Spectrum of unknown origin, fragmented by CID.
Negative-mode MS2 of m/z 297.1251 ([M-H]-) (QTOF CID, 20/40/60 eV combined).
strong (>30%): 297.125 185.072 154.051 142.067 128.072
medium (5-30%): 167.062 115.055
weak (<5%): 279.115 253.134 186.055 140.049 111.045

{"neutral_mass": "298.1317", "precursor_ion": "C17H17N2O3-", "fragments": "185.072 C11H9N2O-; 167.062 C11H7N2-; 154.051 C7H8NO3-; 142.067 C10H8N-; 128.072 C6H10NO2-", "formula": "C17H18N2O3", "rdbe": "10", "groups": "carboxylic acid; amide; benzene ring", "smiles": "O=C(NC1CCCC1C(=O)O)c1ccc(-c2ccccc2)[nH]1", "name": "rac-(1R,2S)-2-(5-phenyl-1H-pyrrole-2-amido)cyclopentane-1-carboxylic acid"}
